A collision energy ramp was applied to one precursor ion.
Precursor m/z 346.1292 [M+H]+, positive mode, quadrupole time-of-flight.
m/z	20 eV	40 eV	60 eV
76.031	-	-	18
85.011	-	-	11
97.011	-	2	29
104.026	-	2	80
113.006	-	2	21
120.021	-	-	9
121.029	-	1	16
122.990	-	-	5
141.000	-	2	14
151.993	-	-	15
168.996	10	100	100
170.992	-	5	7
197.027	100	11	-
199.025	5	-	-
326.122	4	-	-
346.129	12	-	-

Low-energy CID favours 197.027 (C9H9O3S+), whereas high-energy CID favours 168.996 (C7H5O3S+).
{"fragments": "197.027 C9H9O3S+; 168.996 C7H5O3S+; 151.993 C7H4O2S+; 141.000 C6H5O2S+; 113.006 C5H5OS+; 104.026 C7H4O+; 97.011 C5H5S+; 76.031 C6H4+", "formula": "C16H21F2NO3S", "smiles": "CCS(=O)(=O)c1ccccc1C(=O)N(C)C1CCC(F)(F)CC1"}
